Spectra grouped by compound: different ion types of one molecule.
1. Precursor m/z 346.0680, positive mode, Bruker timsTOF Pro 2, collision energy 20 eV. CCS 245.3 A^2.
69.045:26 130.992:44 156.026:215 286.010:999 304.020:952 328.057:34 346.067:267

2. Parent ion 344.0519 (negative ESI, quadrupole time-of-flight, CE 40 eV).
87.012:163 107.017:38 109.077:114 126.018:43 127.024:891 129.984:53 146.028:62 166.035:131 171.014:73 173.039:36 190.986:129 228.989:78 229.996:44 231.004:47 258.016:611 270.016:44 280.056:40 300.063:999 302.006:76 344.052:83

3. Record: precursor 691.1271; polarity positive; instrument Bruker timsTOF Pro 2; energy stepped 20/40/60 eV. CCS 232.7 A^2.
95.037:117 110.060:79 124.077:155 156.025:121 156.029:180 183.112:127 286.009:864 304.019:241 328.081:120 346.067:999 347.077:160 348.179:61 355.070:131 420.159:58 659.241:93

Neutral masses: 345.0607 from 346.0680 as [M+H]+; 345.0592 from 344.0519 as [M-H]-; 345.0599 from 691.1271 as [2M+H]+.
Determine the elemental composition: C13H13F2N3O4S
Identify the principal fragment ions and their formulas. from the [M+H]+ precursor, 328.057 C13H12F2N3O3S+; 304.020 C10H8F2N3O4S+; 286.010 C10H6F2N3O3S+; 156.026 C7H4F2NO+
2D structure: CC(C)n1cc(S(=O)(=O)Nc2cc(F)c(C(=O)O)c(F)c2)cn1
Q: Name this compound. 2,6-difluoro-4-[1-(propan-2-yl)-1H-pyrazole-4-sulfonamido]benzoic acid
